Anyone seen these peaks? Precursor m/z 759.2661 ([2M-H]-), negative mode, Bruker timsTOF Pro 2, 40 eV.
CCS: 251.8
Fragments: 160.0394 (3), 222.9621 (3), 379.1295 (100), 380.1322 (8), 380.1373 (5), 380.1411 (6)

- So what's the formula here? C21H20N2O5
- Fragmentation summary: 379.1295 C21H19N2O5-, 160.0394 C9H6NO2-
- Compound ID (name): 2-(1,3-dioxo-2,3-dihydro-1H-isoindol-2-yl)-N-{3-[(oxolan-2-yl)methoxy]phenyl}acetamide
- Resolved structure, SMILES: O=C(CN1C(=O)c2ccccc2C1=O)Nc1cccc(OCC2CCCO2)c1
